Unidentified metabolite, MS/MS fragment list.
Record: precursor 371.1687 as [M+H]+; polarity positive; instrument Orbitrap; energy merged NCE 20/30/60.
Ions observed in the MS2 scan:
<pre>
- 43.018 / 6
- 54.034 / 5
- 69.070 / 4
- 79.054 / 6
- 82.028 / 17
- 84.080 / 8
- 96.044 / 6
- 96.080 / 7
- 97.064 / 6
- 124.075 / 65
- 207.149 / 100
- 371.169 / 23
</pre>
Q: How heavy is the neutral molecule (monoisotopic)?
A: 370.1617
Q: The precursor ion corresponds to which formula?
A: C17H22F3N4O2+
Q: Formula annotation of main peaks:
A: 207.149 C12H19N2O+, 124.075 C7H10NO+, 82.028 C4H4NO+
Q: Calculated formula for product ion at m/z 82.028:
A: C4H4NO+
Q: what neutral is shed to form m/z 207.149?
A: C5H3F3N2O
Q: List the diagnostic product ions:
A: 84.080 = tetrahydropyridinium (piperidine type)
Q: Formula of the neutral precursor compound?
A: C17H21F3N4O2
Q: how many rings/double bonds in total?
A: 8
Q: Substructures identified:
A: tertiary amine; piperidine; pyrimidine; trifluoromethyl
Q: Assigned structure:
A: CC(C)c1ocnc1CN1CCC(Oc2nccc(C(F)(F)F)n2)CC1
